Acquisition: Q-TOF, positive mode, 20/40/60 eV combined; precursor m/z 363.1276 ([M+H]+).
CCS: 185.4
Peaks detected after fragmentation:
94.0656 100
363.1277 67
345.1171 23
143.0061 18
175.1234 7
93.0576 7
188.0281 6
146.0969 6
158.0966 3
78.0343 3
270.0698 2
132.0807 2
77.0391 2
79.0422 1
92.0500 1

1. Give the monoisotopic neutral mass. 362.1197
2. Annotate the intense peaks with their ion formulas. 345.1171 C19H19ClFN2O+; 143.0061 C7H5ClF+; 94.0656 C6H8N+
3. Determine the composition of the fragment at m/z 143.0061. C7H5ClF+
4. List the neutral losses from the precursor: H2O (water) to 345.1171
5. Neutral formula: C19H20ClFN2O2
6. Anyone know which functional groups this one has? amide, alcohol, benzene ring, pyridine, piperidine, aryl fluoride, aryl chloride
7. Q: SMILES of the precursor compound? O=C(Cc1ccc(F)cc1Cl)N1CCC(O)(Cc2ccncc2)CC1
